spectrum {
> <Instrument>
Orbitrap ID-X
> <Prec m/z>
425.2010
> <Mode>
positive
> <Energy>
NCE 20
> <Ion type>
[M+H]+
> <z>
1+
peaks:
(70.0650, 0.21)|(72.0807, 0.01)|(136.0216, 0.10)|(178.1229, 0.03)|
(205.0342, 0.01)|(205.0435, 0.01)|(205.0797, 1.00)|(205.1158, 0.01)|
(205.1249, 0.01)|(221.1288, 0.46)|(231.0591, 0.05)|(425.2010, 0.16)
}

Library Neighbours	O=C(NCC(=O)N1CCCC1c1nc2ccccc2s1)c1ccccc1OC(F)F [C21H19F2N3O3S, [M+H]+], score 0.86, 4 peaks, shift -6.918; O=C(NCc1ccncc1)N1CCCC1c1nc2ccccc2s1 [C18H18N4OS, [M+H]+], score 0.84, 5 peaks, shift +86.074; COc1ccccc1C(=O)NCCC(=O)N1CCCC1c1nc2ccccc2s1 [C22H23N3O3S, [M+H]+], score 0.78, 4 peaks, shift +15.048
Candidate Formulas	C23H28N4O2S (+1.0 ppm), C18H23F3N8O (-2.3 ppm), C21H35Cl2FO3 (-2.4 ppm), C18H29ClN8S (+3.0 ppm), C16H31ClFN6O2P (+4.4 ppm); 70 CHNOPSFCl formulas within 5 ppm
Formula	C23H28N4O2S
Diagnostic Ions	70.0650 = pyrrolinium (proline/pyrrolidine immonium)
Smiles	CN(C)CCOc1cccc(CNC(=O)N2CCCC2c2nc3ccccc3s2)c1
